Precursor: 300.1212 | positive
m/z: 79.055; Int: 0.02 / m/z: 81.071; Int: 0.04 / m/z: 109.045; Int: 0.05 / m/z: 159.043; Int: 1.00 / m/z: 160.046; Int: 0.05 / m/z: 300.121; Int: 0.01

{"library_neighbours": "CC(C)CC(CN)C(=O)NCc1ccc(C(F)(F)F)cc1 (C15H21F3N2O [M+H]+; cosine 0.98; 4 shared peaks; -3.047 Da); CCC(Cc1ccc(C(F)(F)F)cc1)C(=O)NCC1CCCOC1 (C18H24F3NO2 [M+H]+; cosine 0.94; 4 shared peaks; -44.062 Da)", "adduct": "[M+H]+", "neutral_mass": "299.1133", "candidate_formulas": "C15H16F3NO2 (+2.0 ppm), C8H13F4N7O (+7.2 ppm), C10H19F2N3O3S (+8.0 ppm), C11H23Cl2N3O2 (-9.4 ppm); 35 CHNOPSFCl formulas within 10 ppm", "formula": "C15H16F3NO2", "fragments": "159.043 C8H6F3+; 81.071 C6H9+", "smiles": "O=C(O)C1CC2CCC1N2Cc1cccc(C(F)(F)F)c1", "instrument": "Bruker timsTOF Pro 2", "collision_energy": "40 eV", "ccs": "164.3"}
